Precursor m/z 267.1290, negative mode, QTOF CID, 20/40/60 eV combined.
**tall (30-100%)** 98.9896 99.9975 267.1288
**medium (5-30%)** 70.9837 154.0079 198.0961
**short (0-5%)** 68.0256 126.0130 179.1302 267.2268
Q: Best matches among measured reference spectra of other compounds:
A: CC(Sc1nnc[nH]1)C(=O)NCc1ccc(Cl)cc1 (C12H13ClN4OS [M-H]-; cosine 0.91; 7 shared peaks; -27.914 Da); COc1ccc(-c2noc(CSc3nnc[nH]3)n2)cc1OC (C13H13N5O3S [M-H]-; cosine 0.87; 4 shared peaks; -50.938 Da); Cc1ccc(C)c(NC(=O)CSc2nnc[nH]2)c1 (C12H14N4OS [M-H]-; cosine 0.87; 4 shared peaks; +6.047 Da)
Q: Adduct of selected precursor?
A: [M-H]-
Q: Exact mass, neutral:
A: 268.1358
Q: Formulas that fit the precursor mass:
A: C12H20N4OS (+1.8 ppm), C10H22FN2O3P (+4.0 ppm), C14H18F2N2O (-9.1 ppm); 16 CHNOPSFCl formulas within 10 ppm
Q: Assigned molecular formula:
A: C12H20N4OS
Q: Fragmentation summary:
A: 198.0961 C10H16NOS-, 154.0079 C5H4N3OS-, 99.9975 C2H2N3S-, 98.9896 C4H3OS-
Q: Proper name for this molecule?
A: N-cycloheptyl-2-(4H-1,2,4-triazol-3-ylsulfanyl)propanamide
Q: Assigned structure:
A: CC(Sc1nnc[nH]1)C(=O)NC1CCCCCC1
